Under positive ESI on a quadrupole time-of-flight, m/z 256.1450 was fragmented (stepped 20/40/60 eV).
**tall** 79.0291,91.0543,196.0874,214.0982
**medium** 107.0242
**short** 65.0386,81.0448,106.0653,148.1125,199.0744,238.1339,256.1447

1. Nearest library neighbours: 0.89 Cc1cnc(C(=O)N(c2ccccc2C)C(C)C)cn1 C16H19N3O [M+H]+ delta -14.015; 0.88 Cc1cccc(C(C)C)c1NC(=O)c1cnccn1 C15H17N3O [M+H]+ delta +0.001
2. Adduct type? [M+H]+
3. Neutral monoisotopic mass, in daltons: 255.1372
4. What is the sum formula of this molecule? C15H17N3O
5. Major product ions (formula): 214.0982 C12H12N3O+, 196.0874 C12H10N3+, 107.0242 C5H3N2O+, 91.0543 C7H7+, 79.0291 C4H3N2+
6. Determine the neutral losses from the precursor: C3H6 (propene) to 214.0982
7. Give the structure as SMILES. Cc1ccccc1N(C(=O)c1cnccn1)C(C)C
